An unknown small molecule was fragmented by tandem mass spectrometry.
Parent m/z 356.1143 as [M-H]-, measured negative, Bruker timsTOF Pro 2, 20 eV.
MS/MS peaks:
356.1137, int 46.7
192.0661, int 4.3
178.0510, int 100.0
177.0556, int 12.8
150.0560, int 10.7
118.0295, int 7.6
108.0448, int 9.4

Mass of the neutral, [M-H]- basis: 356.1143 + 1.0073 = 357.1216 Da
formula_candidates=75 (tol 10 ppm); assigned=C19H19NO6; error=+0.9 ppm; rdbe=11
Candidate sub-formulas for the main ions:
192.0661 C10H10NO3-, loss of C9H8O3
178.0510 C9H8NO3-, loss of C10H10O3
177.0556 C10H9O3-, loss of C9H9NO3
150.0560 C8H8NO2-, loss of C11H10O4
118.0295 C7H4NO-, loss of C12H14O5
Here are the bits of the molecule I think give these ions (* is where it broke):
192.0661 *CNC(=O)C1COc2ccccc2O1
178.0510 *NC(=O)C1COc2ccccc2O1
177.0556 *CCc1ccc(C(=O)O)cc1OC
Identified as COc1cc(C(=O)O)ccc1CCNC(=O)C1COc2ccccc2O1 (molecular formula C19H19NO6).
